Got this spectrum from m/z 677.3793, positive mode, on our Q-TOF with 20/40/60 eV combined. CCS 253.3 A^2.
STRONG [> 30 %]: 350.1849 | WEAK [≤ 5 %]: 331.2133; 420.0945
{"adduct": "[2M+Na]+", "formula": "C19H25N3O2", "precursor_ion": "C38H50N6NaO4+", "fragments": "350.1849 C19H25N3NaO2+"}
